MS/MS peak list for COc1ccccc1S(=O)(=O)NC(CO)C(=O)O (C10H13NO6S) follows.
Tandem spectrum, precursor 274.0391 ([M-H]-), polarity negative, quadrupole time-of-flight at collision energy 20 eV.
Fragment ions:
|m/z|intensità|
|-----|-----|
|107.0495|6|
|171.0127|100|
|180.0121|2|
|186.0229|3|
|212.0378|7|
|274.0389|20|
Ion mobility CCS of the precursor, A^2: 165.2
